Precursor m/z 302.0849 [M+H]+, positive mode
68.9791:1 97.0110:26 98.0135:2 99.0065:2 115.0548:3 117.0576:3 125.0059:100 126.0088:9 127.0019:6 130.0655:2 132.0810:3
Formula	C16H15NO3S
Fragments	132.0810 C9H10N+, 125.0059 C6H5OS+, 117.0576 C8H7N+, 97.0110 C5H5S+
Smiles	Cc1ccc(C(=O)N2CCC(C(=O)O)c3ccccc32)s1
Instrument	Bruker timsTOF Pro 2
Collision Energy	60 eV
Ccs	163.2
